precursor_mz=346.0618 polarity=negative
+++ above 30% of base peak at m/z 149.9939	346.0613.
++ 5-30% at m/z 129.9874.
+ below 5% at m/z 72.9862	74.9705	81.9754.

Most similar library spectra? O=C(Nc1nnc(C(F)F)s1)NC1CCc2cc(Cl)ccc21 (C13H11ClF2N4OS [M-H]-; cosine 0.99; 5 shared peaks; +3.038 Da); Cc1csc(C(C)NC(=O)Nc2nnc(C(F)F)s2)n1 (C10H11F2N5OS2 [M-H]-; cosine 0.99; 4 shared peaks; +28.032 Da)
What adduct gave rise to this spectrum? [M-H]-
Monoisotopic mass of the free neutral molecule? 347.0686
Best-fit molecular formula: C12H15F2N5OS2
Determine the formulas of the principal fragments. 149.9939 C3H2F2N3S-; 129.9874 C3HFN3S-
2D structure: CC(C)(C)c1csc(CNC(=O)Nc2nnc(C(F)F)s2)n1
Instrument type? Bruker timsTOF Pro 2
Which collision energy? 20/40/60 eV combined
Collision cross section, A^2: 186.2
